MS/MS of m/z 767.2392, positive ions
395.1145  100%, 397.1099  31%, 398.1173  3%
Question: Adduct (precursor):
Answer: [2M+Na]+
Question: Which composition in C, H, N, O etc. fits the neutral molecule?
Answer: C20H21ClN2O3
Question: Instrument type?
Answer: Bruker timsTOF Pro 2
Question: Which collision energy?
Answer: 40 eV
Question: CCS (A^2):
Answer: 264.5
